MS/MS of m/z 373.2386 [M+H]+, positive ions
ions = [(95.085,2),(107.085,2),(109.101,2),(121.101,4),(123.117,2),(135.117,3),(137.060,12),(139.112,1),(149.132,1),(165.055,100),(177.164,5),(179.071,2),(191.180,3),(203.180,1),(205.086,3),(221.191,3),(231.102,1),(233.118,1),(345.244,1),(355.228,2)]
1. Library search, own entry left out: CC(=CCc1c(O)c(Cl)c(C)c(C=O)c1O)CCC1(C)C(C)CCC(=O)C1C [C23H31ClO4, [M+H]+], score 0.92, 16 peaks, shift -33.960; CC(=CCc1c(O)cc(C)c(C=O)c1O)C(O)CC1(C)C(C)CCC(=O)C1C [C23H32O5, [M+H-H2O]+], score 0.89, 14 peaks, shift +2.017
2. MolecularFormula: C23H32O4
3. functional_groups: ketone; aldehyde; phenol; benzene ring
4. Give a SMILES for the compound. C1(C)C(=O)CCC(C)C1(C)CCC(C)=CCc1c(O)cc(C)c(C=O)c1O
5. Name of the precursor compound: LL-Z1272.Episilon
6. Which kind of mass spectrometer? Orbitrap ID-X
7. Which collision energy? 30% (normalized)
